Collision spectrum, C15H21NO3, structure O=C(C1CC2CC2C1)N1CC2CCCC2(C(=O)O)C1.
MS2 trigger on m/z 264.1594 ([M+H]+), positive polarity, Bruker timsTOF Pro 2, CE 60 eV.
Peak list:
65.0393 2 C5H5+
66.0470 2 C5H6+
77.0385 45 C6H5+
79.0543 59 C6H7+
80.0493 3 C5H6N+
81.0699 100 C6H9+
91.0544 20 C7H7+
93.0706 19 C7H9+
110.0969 37 C7H12N+
Ion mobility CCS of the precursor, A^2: 158.7
